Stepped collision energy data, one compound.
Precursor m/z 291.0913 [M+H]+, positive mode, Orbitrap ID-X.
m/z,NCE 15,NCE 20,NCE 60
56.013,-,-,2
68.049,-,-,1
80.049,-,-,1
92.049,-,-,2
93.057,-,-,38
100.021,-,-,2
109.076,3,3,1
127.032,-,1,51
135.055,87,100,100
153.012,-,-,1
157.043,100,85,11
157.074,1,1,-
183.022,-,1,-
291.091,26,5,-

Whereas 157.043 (C6H9N2OS+) is the most intense fragment under gentle conditions, 135.055 (C7H7N2O+) prevails under harsh ones.
Question: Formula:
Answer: C13H14N4O2S
Question: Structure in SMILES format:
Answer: O=C(NCc1cccnc1)Nc1nc2c(s1)COCC2
